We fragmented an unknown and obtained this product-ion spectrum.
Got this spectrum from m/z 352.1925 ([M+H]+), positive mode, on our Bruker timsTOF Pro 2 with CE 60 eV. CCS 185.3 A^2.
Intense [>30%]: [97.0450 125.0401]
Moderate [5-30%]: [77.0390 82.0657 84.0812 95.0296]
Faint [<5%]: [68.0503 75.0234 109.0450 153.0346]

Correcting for [M+H]+, the parent compound comes out at 352.1925 - 1.0073 = 351.1852 Da.
Accurate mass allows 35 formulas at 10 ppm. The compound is C19H26FNO4 (+1.8 ppm, 7 rings plus double bonds).
Fragment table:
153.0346 C8H6FO2+, loss of C11H21NO2
125.0401 C7H6FO+, loss of C12H21NO3
97.0450 C6H6F+, loss of C13H21NO4
95.0296 C6H4F+, loss of C13H23NO4
84.0812 C5H10N+, loss of C14H17FO4; tetrahydropyridinium (piperidine type)
82.0657 C5H8N+, loss of C14H19FO4
77.0390 C6H5+, loss of C13H22FNO4; phenyl
Fragment-to-structure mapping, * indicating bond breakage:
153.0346 *C(C(=O)O)c1ccc(F)cc1
97.0450 *c1ccc(F)cc1
95.0296 *c1ccc(F)cc1
84.0812 *C1CCN(*)CC1
Best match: O=C(O)C(c1ccc(F)cc1)N1CCC(OCC2CCCCO2)CC1 [C19H26FNO4]
